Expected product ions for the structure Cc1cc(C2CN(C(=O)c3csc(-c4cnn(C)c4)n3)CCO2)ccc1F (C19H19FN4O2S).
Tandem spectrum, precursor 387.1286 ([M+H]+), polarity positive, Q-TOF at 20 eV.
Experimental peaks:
{235.065, 100%}, {387.129, 41%}, {192.023, 24%}, {178.103, 21%}, {236.062, 13%}, {210.034, 8%}, {316.092, 4%}, {300.097, 4%}, {369.119, 4%}, {161.077, 2%}
Collision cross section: 197.2
